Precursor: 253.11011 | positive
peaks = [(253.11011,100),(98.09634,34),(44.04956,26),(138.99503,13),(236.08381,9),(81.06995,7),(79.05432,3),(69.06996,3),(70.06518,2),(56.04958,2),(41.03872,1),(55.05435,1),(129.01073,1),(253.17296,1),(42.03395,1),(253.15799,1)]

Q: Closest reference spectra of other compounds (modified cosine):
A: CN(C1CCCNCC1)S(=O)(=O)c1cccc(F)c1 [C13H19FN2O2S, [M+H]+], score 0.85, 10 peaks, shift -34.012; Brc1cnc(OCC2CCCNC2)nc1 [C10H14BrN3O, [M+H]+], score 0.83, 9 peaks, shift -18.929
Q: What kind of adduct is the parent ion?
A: [M+H]+
Q: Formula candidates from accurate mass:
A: C12H17N2O2P (+0.3 ppm), C13H17ClN2O (-0.4 ppm), C10H20O5S (-1.2 ppm), C9H18FN2O3P (-4.3 ppm), C10H18ClFN2O2 (-5.0 ppm); 8 CHNOPSFCl formulas within 5 ppm
Q: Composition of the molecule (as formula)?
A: C13H17ClN2O
Q: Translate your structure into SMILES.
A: O=C(NC1CCCNCC1)c1cccc(Cl)c1
Q: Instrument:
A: Orbitrap ID-X
Q: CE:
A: NCE 15/20/45/60 merged
